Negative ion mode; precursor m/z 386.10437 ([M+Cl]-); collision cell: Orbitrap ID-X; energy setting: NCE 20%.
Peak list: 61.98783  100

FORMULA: C17H22ClN3O3
GROUPS: amide, urea, benzene ring, morpholine, aryl chloride
SMILES: NC(=O)C1CN(C(=O)NCC2(c3ccc(Cl)cc3)CCC2)CCO1
